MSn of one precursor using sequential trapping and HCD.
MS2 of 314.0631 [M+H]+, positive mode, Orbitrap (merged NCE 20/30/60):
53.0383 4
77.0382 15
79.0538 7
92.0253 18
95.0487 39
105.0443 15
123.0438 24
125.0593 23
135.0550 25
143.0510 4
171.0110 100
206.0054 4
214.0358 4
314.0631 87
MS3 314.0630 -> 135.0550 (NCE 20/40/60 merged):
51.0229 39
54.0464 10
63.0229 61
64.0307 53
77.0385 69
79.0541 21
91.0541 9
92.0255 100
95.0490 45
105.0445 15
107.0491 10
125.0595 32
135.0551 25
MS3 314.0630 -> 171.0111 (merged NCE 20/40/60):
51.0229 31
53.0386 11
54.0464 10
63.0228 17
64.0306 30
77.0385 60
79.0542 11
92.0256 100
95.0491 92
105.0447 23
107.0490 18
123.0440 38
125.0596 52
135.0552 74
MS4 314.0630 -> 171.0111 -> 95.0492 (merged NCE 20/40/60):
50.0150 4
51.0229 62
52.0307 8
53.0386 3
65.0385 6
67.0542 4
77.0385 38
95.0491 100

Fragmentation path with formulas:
C12H16N3O3S2+ -(C5H9N3S)-> C7H7O3S+ -(CO2S)-> C6H7O+
{"formula": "C12H15N3O3S2", "smiles": "COc1ccc(S(=O)(=O)Nc2nnc(C(C)C)s2)cc1"}
